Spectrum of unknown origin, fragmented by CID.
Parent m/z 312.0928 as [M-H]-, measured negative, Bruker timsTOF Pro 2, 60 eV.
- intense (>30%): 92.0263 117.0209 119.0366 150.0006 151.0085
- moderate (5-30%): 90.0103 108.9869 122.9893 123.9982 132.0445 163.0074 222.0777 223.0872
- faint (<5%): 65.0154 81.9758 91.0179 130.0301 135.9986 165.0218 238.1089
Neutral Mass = 313.0997
Formula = C15H15N5OS
Rdbe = 11
Name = N-(3-ethylphenyl)-2-(7H-purin-6-ylsulfanyl)acetamide
Smiles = CCc1cccc(NC(=O)CSc2ncnc3nc[nH]c23)c1
